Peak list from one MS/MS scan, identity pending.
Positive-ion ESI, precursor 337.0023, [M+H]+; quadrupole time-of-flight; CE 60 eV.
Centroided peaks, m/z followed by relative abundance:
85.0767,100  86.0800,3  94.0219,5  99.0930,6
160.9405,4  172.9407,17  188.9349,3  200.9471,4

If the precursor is [M+H]+, then M = 337.0023 - 1.0073 = 335.9950 Da.
Allowing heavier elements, C11H14BrFN2O2S fits at +2.0 ppm (RDBE 5).
What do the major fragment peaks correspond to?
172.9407 C6H3BrF+, loss of C5H12N2O2S
99.0930 C5H11N2+, loss of C6H4BrFO2S
94.0219 C6H3F+, loss of C5H12BrN2O2S
85.0767 C4H9N2+, loss of C7H6BrFO2S
Likely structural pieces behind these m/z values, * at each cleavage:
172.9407 *c1c(F)cccc1Br
99.0930 *N1CCNCC1C
94.0219 *c1cccc(F)c1*
85.0767 *C1CNCCN1*
The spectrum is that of 1-(2-bromo-6-fluorobenzenesulfonyl)-2-methylpiperazine, C11H14BrFN2O2S, SMILES CC1CNCCN1S(=O)(=O)c1c(F)cccc1Br.
